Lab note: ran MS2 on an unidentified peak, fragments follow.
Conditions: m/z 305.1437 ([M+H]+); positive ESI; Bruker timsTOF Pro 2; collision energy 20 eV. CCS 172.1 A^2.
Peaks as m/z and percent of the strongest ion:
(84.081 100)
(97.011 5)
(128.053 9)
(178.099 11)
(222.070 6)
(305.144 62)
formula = C15H20N4OS
groups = amide; secondary amine; piperidine; thiophene; pyrazole
smiles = CN(Cc1ccsc1)C(=O)c1ccn(C2CCCNC2)n1
